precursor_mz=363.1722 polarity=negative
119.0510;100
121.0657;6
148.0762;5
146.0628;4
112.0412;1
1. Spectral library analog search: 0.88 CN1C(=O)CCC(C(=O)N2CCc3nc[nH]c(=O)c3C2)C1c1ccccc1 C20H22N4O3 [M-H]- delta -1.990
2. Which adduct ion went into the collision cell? [M-H]-
3. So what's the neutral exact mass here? 364.1787
4. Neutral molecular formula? C22H24N2O3
5. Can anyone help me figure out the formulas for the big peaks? 148.0762 C9H10NO-, 121.0657 C8H9O-, 119.0510 C8H7O-
6. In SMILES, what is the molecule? Cc1ccc(CN2C(=O)CCC2C(=O)N2CCc3cc(O)ccc3C2)cc1
7. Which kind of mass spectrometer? Bruker timsTOF Pro 2
8. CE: 60 eV
9. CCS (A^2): 187.1
